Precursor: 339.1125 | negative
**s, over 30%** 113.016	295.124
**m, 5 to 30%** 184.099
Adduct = [M-H]-
Candidate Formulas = C14H20N4O4S (-2.2 ppm), C14H18ClFN6O (-5.0 ppm), C11H21FN4O5S (-5.6 ppm), C7H20ClF3N8S (+7.5 ppm); 71 CHNOPSFCl formulas within 10 ppm
Formula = C14H20N4O4S
Fragments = 295.124 C13H19N4O2S-
Smiles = O=C(N(C)C)N1CCC(C(=O)NCc2nc(C(=O)O)cs2)CC1
Instrument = Bruker timsTOF Pro 2
Collision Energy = stepped 20/40/60 eV
Ccs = 193.6
